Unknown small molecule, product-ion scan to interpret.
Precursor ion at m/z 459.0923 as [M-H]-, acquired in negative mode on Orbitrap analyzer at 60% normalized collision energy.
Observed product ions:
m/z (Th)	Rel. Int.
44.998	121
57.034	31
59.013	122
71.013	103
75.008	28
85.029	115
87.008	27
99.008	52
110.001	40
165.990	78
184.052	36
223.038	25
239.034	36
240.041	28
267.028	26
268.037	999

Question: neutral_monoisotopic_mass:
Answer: 460.1006
Question: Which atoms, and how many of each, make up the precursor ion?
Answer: C22H19O11-
Question: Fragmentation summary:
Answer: 268.037 C15H8O5-; 59.013 C2H3O2-; 44.998 CHO2-
Question: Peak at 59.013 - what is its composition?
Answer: C2H3O2-
Question: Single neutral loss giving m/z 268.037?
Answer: C7H11O6
Question: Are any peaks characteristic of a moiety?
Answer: 59.013 = acetate or sugar cross-ring ion
Question: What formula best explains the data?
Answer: C22H20O11
Question: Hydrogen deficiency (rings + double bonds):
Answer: 13
Question: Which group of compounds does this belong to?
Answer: Flavonoid glycosides
Question: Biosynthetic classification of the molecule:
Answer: Shikimates and Phenylpropanoids > Flavonoids
Question: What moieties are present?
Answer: carboxylic acid, phenol, alcohol, methoxy, glycoside, benzene ring
Question: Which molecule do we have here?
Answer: oroxylin A glucuronide
Question: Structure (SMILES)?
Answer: COc1c(OC2OC(C(=O)O)C(O)C(O)C2O)cc2oc(-c3ccccc3)cc(=O)c2c1O
